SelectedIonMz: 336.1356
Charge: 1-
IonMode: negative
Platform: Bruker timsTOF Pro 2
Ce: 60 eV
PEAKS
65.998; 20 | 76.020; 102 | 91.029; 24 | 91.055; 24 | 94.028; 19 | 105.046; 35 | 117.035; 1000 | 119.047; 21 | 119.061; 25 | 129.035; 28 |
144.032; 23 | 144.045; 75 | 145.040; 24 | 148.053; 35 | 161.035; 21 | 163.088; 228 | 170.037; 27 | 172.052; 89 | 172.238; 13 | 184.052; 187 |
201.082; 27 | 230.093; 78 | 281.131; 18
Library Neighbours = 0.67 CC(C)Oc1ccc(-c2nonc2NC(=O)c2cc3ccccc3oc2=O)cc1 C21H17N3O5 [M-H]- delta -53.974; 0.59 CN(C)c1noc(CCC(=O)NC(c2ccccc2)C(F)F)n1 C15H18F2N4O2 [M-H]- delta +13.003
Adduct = [M-H]-
Candidate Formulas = C19H19N3O3 (+0.7 ppm), C13H20N7O2P (+3.8 ppm), C9H22F3N5O3S (+9.9 ppm); 50 CHNOPSFCl formulas within 10 ppm
Formula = C19H19N3O3
Fragments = 163.088 C9H11N2O-; 117.035 C8H5O-; 76.020 C5H2N-
Smiles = O=C(NCc1cc2ccccc2o1)c1ccc(N2CCOCC2)nc1
